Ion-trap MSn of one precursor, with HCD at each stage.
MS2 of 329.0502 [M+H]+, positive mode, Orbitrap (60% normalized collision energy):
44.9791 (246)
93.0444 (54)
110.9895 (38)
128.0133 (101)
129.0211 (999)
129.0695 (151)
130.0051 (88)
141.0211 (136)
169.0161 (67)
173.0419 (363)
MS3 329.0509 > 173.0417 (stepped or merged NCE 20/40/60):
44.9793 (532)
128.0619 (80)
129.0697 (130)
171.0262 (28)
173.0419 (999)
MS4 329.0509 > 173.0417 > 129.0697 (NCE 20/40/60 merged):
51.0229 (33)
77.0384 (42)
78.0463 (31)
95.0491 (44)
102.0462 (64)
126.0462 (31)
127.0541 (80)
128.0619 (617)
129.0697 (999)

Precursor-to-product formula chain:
C17H14ClN2OS+ -(C6H5ClN2O)-> C11H9S+ -(CS)-> C10H9+
formula: C17H13ClN2OS
name: N-(5-chloro-2-pyridinyl)-2-(2-naphthylsulfanyl)acetamide
smiles: C(=O)(CSc1ccc2ccccc2c1)Nc1ccc(Cl)cn1
